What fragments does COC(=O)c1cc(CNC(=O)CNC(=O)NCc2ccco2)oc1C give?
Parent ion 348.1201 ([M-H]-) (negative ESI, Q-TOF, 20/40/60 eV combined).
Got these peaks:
strong (>30%): 139.0401 225.0887
medium (5-30%): 73.0413 136.0407
weak (<5%): 94.0310 168.0661
